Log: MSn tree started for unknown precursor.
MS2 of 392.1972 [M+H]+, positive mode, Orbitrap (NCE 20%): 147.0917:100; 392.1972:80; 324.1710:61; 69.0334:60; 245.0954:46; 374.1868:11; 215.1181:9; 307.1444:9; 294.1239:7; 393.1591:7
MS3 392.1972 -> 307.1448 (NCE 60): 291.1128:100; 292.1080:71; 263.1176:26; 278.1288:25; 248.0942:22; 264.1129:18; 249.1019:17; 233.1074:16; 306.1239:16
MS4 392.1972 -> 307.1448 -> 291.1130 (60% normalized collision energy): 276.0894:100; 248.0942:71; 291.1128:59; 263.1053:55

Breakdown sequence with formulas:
C23H26N3O3+ -(C4H7NO)-> C19H19N2O2+ -(CH4)-> C18H15N2O2+
Formula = C23H25N3O3
Smiles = CCC1=Nc2ccccc2N=C(NC(=O)C2CC2)C1c1ccc(OC)c(OC)c1
